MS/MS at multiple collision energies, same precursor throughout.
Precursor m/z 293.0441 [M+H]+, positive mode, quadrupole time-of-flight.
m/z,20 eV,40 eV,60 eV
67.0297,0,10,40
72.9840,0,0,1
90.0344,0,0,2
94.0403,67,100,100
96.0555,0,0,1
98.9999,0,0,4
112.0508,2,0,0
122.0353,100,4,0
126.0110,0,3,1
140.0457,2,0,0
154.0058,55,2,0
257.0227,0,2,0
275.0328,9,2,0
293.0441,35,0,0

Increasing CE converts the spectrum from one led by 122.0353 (C5H4N3O+) to one led by 94.0403 (C4H4N3+).
Question: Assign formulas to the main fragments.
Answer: 154.0058 C7H5ClNO+, 122.0353 C5H4N3O+, 94.0403 C4H4N3+
Question: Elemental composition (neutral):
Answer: C12H9ClN4O3
Question: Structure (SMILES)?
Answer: Nc1nccnc1C(=O)Nc1cc(Cl)cc(C(=O)O)c1
